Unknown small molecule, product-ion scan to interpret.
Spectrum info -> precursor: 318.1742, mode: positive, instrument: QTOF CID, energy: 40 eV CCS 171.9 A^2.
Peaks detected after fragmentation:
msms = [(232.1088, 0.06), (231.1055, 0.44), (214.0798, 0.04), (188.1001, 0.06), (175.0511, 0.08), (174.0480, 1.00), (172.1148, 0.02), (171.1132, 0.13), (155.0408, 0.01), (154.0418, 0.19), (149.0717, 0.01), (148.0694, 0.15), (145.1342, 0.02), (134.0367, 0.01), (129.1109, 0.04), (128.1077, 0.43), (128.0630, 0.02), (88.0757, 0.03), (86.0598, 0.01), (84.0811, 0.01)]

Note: [M+H]+ assumed; M = 318.1742 - 1.0073 = 317.1669 Da.
23 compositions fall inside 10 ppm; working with C13H21F2N5O2 (+1.9 ppm; RDBE 5).
Candidate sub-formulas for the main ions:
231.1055 C9H13F2N4O+, loss of morpholine (C4H9NO)
214.0798 C9H10F2N3O+, loss of C4H12N2O
174.0480 C6H6F2N3O+, loss of C7H16N2O
171.1132 C8H15N2O2+, loss of C5H7F2N3
148.0694 C5H8F2N3+, loss of C8H14N2O2
128.1077 C7H14NO+, loss of C6H8F2N4O
Formula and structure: C13H21F2N5O2; CC(CNC(=O)Nc1ccn(CC(F)F)n1)N1CCOCC1
